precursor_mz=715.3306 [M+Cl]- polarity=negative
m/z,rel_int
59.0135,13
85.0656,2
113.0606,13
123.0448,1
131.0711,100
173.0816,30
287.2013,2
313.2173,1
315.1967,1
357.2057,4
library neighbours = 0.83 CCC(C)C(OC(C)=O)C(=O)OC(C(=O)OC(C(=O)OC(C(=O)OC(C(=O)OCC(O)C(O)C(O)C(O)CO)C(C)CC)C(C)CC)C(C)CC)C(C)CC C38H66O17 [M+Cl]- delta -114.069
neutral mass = 680.3619
formula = C32H56O15
fragments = 173.0816 C8H13O4-; 131.0711 C6H11O3-; 59.0135 C2H3O2-
rdbe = 5
class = Organic acids and derivatives > Peptidomimetics > Depsipeptides
smiles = CCC(C)C(OC(C)=O)C(=O)OC(C(=O)OC(C(=O)OC(C(=O)OCC(O)C(O)C(O)C(O)CO)C(C)CC)C(C)CC)C(C)CC
instrument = Orbitrap ID-X
collision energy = NCE 60%
